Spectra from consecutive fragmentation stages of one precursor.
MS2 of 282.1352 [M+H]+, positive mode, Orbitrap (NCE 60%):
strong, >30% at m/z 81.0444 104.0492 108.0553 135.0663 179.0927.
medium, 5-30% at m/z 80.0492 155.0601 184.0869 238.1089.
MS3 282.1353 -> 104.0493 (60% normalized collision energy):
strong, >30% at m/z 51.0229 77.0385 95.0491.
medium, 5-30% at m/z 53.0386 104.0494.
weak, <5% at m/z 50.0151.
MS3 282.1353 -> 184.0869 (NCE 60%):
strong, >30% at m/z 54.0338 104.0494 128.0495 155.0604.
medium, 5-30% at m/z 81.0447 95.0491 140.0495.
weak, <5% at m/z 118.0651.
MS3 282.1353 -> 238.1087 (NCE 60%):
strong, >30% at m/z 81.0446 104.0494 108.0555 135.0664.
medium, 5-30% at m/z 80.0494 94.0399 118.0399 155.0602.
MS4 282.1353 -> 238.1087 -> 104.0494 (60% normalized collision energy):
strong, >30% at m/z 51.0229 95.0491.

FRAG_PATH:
C15H16N5O+ -(C2H4O)-> C13H12N5+
Empirical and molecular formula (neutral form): C15H15N5O. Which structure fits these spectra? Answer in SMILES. n1cc(Nc2ccnc(-c3ccccc3)n2)cn1CCO.
